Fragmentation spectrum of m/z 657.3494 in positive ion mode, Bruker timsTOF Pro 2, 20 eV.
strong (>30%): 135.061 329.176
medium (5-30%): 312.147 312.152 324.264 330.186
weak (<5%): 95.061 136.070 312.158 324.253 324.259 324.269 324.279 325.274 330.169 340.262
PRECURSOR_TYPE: [2M+H]+. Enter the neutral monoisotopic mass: 328.1699. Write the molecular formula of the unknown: C18H21FN4O. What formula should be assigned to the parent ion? C36H43F2N8O2+. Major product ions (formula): 135.061 C9H8F+. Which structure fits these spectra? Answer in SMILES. Cn1cc(C2NC(=O)CCC2NCC=Cc2ccc(F)cc2)cn1.
